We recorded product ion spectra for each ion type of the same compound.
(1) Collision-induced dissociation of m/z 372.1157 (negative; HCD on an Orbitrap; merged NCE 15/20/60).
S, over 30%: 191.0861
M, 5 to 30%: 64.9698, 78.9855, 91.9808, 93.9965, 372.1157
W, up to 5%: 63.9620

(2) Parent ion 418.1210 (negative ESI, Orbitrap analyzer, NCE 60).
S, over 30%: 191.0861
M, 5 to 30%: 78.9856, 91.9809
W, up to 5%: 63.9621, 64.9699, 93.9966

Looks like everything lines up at 373.1230 from 372.1157 as [M-H]-; 373.1228 from 418.1210 as [M+HCOO]- neutral.
What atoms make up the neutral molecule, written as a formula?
C16H24ClN3O3S
Fragment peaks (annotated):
from the [M-H]- precursor, 191.0861 C7H15N2O2S-; 93.9965 CH4NO2S-; 91.9808 CH2NO2S-; 78.9855 CH3O2S-; 64.9698 HO2S-
Structure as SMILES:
CS(=O)(=O)NCC1CCCCN1C(=O)NCCc1ccc(Cl)cc1
